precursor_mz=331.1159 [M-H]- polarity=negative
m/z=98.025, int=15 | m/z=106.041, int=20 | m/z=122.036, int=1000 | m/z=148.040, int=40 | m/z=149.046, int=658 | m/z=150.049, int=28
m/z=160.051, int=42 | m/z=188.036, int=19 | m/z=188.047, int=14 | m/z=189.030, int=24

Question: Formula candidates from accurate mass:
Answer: C14H16N6O4 (-0.4 ppm), C14H22ClFN4S (-1.8 ppm), C25H16O (+9.2 ppm); 70 CHNOPSFCl formulas within 10 ppm
Question: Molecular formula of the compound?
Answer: C14H16N6O4
Question: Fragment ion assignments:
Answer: 149.046 C6H5N4O-; 148.040 C8H6NO2-
Question: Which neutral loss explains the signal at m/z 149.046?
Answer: C8H10N2O3
Question: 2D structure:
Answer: NC(=O)C1CN(C(=O)CCC(=O)Nc2ccc3[nH]c(=O)[nH]c3n2)C1
Question: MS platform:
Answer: Bruker timsTOF Pro 2
Question: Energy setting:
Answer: 60 eV
Question: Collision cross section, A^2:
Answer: 172.6
